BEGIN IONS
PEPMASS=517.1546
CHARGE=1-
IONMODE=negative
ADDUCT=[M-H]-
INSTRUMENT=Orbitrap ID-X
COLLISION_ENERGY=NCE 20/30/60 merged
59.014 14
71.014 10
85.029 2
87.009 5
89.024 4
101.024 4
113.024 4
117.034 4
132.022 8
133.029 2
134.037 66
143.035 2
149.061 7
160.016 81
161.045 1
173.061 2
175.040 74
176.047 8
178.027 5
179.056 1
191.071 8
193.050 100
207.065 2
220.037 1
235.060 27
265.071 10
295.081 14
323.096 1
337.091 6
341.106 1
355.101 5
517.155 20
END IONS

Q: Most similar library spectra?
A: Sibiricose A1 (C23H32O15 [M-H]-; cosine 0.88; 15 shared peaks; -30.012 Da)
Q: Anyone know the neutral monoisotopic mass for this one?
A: 518.1636
Q: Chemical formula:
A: C22H30O14
Q: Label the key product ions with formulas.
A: 295.081 C14H15O7-, 235.060 C12H11O5-, 193.050 C10H9O4-, 175.040 C10H7O3-, 160.016 C9H4O3-, 134.037 C8H6O2-, 71.014 C3H3O2-, 59.014 C2H3O2-
Q: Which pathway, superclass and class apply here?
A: Shikimates and Phenylpropanoids > Phenylpropanoids (C6-C3) > Cinnamic acids and derivatives
Q: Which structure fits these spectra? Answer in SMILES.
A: COc1cc(C=CC(=O)OCC2OC(OC3(CO)OC(CO)C(O)C3O)C(O)C(O)C2O)ccc1O
Q: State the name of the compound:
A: Arillatose B
